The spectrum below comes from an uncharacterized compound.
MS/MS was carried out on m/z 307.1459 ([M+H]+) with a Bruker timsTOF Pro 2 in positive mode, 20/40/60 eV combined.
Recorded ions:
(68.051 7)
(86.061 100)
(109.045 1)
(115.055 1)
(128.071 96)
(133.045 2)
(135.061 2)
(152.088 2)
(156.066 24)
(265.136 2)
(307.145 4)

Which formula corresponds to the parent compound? C16H19FN2O3
Predicted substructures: amide, alcohol, benzene ring, pyrrolidine, aryl fluoride
Tentative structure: CC(=O)N1CC(O)CC1C(=O)NC1(c2ccccc2F)CC1
